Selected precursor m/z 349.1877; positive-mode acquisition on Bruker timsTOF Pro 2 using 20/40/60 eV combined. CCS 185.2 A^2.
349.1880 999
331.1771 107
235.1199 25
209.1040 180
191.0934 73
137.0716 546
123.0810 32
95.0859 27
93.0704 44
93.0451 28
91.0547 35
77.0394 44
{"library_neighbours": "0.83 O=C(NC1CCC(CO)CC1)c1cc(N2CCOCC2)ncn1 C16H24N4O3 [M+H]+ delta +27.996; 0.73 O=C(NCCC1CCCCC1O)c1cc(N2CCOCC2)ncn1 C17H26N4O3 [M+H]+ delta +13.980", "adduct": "[M+H]+", "neutral_mass": "348.1798", "formula": "C17H24N4O4", "precursor_ion": "C17H25N4O4+", "groups": "amide; alcohol; morpholine; pyrimidine", "name": "N-[(1R,3R)-3-hydroxy-7-oxaspiro[3.5]nonan-1-yl]-6-(morpholin-4-yl)pyrimidine-4-carboxamide", "smiles": "O=C(NC1CC(O)C12CCOCC2)c1cc(N2CCOCC2)ncn1"}
